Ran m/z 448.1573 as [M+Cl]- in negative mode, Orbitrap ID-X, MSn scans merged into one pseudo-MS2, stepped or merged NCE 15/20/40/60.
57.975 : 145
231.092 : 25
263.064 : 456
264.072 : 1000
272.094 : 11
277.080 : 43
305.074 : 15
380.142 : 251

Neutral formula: C23H28ClN3O2. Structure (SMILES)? CN(CCCNC(=O)C1CCCN(C(=O)c2cccc(Cl)c2)C1)c1ccccc1.
